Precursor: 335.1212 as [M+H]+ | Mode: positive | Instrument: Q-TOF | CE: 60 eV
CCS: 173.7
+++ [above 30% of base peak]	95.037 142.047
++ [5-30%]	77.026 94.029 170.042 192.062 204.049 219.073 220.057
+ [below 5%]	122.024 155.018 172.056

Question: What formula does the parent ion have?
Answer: C17H17F2N2O3+
Question: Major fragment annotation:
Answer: 219.073 C12H9F2N2+, 204.049 C11H6F2N2+, 170.042 C8H6F2NO+, 142.047 C7H6F2N+, 122.024 C6H4NO2+, 95.037 C5H5NO+, 94.029 C5H4NO+, 77.026 C5H3N+
Question: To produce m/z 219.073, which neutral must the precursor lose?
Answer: C5H8O3
Question: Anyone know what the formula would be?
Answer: C17H16F2N2O3
Question: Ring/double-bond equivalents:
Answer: 10
Question: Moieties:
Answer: amide; benzene ring; pyridine; aryl fluoride
Question: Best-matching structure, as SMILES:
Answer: CN(C(=O)c1ccnc(OC2CCOC2)c1)c1cc(F)ccc1F
Question: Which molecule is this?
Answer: N-(2,5-difluorophenyl)-N-methyl-2-(oxolan-3-yloxy)pyridine-4-carboxamide
